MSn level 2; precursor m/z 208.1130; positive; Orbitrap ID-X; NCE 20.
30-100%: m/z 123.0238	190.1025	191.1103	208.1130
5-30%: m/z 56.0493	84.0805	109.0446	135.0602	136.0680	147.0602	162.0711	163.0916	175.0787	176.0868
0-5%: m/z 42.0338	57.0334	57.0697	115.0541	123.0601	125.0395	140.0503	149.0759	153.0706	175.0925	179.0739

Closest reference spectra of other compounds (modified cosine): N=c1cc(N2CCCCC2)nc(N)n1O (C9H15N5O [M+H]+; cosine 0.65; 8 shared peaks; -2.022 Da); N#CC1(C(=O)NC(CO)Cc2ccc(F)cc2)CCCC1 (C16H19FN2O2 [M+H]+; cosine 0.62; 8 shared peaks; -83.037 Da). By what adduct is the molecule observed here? [M+H]+. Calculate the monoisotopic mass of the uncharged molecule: 207.1059. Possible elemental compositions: C12H14FNO (-1.1 ppm), C15H13N (+4.5 ppm). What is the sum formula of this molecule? C12H14FNO. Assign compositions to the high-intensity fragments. 191.1103 C12H14FN+, 190.1025 C12H13FN+, 176.0868 C11H11FN+, 175.0787 C11H10FN+, 162.0711 C10H9FN+, 147.0602 C10H8F+, 135.0602 C9H8F+, 56.0493 C3H6N+. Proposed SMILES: CCC(=NO)C(C)=Cc1ccc(F)cc1.
